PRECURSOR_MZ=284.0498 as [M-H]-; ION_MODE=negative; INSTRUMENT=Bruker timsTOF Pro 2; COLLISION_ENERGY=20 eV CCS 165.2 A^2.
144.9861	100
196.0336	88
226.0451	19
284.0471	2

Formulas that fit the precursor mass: C13H13ClFNO3 (+1.0 ppm), C10H14ClF2NO4 (-3.0 ppm), C7H16N3O5PS (+7.9 ppm), C10H11N3O7 (-9.2 ppm), C6H16ClN7S2 (-9.2 ppm); 40 CHNOPSFCl formulas within 10 ppm. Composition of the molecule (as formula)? C13H13ClFNO3. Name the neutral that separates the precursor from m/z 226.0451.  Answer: C2H2O2. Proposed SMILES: O=C(COc1ccc(Cl)c(F)c1)NC1C2COCC21.
